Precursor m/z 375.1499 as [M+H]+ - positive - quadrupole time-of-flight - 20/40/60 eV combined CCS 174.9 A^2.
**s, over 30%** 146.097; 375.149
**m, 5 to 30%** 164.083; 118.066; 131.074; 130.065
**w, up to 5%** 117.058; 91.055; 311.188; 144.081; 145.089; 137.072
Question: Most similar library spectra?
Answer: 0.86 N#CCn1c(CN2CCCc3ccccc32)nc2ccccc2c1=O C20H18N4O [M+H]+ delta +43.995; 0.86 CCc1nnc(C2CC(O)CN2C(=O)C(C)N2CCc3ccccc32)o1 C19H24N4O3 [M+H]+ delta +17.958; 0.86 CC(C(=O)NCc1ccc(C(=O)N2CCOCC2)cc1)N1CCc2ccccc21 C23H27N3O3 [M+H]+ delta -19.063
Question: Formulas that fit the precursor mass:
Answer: C12H21F3N4O6 (+3.5 ppm), C18H22N4O3S (+3.6 ppm), C13H28FN2O5PS (-3.8 ppm); 100 CHNOPSFCl formulas within 10 ppm
Question: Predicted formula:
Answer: C18H22N4O3S
Question: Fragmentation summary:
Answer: 164.083 C8H10N3O+, 146.097 C10H12N+, 131.074 C9H9N+, 130.065 C9H8N+, 118.066 C8H8N+
Question: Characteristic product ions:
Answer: 91.055 = benzyl/tropylium
Question: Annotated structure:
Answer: c12ccc(S(=O)(=O)N3CCc4c(ncn(C)c4=O)C3)cc1N(C)CCC2
